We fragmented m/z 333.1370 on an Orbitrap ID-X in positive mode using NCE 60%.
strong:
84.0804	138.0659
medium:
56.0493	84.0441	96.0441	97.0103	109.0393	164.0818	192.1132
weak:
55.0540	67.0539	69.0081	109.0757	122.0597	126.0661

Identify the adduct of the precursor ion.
[M+H]+
From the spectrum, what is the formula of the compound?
C16H20N4O2S
Which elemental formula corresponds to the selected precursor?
C16H21N4O2S+
Annotate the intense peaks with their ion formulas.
192.1132 C10H14N3O+; 164.0818 C8H10N3O+; 138.0659 C6H8N3O+; 109.0393 C5H5N2O+; 84.0804 C5H10N+
Report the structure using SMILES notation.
Cc1cc(=O)nc(N2CCC(NC(=O)Cc3cccs3)CC2)[nH]1
Annotated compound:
N-(1-(4-methyl-6-oxo-1,6-dihydropyrimidin-2-yl)piperidin-4-yl)-2-(thiophen-2-yl)acetamide
